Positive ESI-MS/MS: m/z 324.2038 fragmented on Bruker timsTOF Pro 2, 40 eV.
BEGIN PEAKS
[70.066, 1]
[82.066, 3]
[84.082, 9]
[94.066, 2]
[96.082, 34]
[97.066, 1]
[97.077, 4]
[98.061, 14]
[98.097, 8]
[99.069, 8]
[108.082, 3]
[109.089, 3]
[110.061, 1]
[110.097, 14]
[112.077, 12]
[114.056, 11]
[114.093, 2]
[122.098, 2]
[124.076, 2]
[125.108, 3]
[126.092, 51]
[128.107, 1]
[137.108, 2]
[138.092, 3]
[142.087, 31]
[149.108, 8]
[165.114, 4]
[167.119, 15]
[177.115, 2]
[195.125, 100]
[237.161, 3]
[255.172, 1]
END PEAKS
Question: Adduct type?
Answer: [M+H]+
Question: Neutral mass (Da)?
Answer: 323.1957
Question: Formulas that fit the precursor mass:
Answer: C15H25N5O3 (+2.4 ppm), C14H30ClN3O3 (-3.2 ppm), C13H22FN9 (-5.2 ppm), C14H29NO7 (+6.6 ppm); 15 CHNOPSFCl formulas within 10 ppm
Question: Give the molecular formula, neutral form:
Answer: C15H25N5O3
Question: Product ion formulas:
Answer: 195.125 C9H15N4O+, 126.092 C7H12NO+, 96.082 C6H10N+
Question: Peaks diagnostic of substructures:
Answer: 84.082 = tetrahydropyridinium (piperidine type)
Question: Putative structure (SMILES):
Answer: O=C(CCN1CCCC(O)(Cn2ccnn2)C1)N1CCOCC1
